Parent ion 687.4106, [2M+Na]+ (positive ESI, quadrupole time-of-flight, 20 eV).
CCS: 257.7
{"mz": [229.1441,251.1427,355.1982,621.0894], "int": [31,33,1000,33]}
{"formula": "C19H28N2O3", "precursor_ion": "C38H56N4NaO6+", "groups": "ester, amide, methoxy, tertiary amine, benzene ring, pyrrolidine", "smiles": "c1cccc(CC(C(=O)OC)C(C)NC(=O)C2CCN(C)C2C)c1"}
